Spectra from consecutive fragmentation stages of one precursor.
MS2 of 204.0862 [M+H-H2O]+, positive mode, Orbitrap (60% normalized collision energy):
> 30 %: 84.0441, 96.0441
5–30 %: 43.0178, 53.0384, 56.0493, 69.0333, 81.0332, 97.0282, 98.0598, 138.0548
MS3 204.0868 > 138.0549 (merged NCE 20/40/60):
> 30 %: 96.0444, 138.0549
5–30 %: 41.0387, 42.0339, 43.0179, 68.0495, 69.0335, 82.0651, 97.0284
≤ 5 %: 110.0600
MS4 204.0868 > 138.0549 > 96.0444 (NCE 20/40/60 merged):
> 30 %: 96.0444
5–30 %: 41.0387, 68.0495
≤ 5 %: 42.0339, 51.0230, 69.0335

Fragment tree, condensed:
C8H14NO5+ -(CH6O3)-> C7H8NO2+ -(C2H2O)-> C5H6NO+
1. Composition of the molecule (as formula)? C8H15NO6
2. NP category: Carbohydrates > Aminosugars and aminoglycosides
3. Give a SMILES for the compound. CC(=O)NC1C(O)OC(CO)C(O)C1O
